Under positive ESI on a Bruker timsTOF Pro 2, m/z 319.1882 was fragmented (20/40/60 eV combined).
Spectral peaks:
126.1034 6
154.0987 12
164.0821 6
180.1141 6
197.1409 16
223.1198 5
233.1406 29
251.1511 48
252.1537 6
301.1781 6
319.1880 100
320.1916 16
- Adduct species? [M+H]+
- Composition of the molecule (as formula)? C15H22N6O2
- Candidate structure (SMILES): CC(C)c1n[nH]c(C2CN(C(=O)CCn3ccnc3)CCO2)n1
